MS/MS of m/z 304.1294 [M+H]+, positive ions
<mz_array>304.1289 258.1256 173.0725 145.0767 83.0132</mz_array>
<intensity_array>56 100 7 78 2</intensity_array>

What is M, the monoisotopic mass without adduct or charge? 303.1219
Candidate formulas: C15H17N3O4 (+0.7 ppm), C16H13N7 (-3.7 ppm), C18H16F3N (-4.5 ppm); 37 CHNOPSFCl formulas within 10 ppm
Empirical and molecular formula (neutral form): C15H17N3O4
Label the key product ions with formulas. 258.1256 C14H16N3O2+; 173.0725 C10H9N2O+; 145.0767 C9H9N2+
Identity: rac-(2R,3S)-3-[2-(1-methyl-1H-indazol-3-yl)acetamido]oxolane-2-carboxylic acid
Structure, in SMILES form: Cn1nc(CC(=O)NC2CCOC2C(=O)O)c2ccccc21
Instrument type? Bruker timsTOF Pro 2
Collision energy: 20 eV
Collision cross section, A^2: 165.9
